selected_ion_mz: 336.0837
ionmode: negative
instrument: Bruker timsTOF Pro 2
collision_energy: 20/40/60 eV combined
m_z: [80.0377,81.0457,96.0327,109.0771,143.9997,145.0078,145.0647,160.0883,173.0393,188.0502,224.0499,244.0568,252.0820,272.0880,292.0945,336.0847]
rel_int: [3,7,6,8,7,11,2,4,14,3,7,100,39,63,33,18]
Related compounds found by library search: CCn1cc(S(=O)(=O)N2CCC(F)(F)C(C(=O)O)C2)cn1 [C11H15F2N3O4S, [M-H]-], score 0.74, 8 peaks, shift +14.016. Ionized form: [M-H]-. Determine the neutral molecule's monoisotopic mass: 337.0908. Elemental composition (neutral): C12H17F2N3O4S. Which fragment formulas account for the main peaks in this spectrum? 292.0945 C11H16F2N3O2S-; 272.0880 C11H15FN3O2S-; 173.0393 C6H9N2O2S-; 145.0078 C4H5N2O2S-; 109.0771 C6H9N2-. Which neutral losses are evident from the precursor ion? CO2 (carbon dioxide) to 292.0945. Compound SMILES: CCn1cc(S(=O)(=O)N2CCC(F)(F)C(C(=O)O)C2)nc1C.
